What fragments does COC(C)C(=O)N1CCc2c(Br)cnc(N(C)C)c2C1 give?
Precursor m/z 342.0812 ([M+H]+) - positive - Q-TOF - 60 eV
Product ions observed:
117.0580 ... 89;
145.0767 ... 100;
146.0843 ... 75;
159.0921 ... 47;
176.1189 ... 52;
210.9865 ... 61;
225.0028 ... 82;
227.0186 ... 57
